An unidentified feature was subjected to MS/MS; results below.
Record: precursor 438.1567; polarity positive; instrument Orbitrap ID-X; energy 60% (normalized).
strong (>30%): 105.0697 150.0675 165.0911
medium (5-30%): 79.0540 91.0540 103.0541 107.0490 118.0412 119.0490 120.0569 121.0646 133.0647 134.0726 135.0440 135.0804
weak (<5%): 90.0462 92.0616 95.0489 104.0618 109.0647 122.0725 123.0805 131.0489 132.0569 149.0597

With [M+H]+ as the ion type, we get M = 438.1567 - 1.0073 = 437.1494.
100 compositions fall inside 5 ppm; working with C22H20FN5O4 (-1.2 ppm; RDBE 15).
Taking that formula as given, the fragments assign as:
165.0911 C10H13O2+, loss of C12H8FN5O2
135.0440 C8H7O2+, loss of C14H14FN5O2
133.0647 C9H9O+, loss of C13H12FN5O3
105.0697 C8H9+, loss of C14H12FN5O4
79.0540 C6H7+, loss of C16H14FN5O4
Bond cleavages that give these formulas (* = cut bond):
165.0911 *CCc1ccc(OC)c(OC)c1
135.0440 *c1ccc(OC)c(OC)c1
79.0540 *c1cccc(*)c1
Formula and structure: C22H20FN5O4; COc1ccc(CCNc2ncc3c(=O)n(-c4cccc(F)c4)c(=O)[nH]c3n2)cc1OC
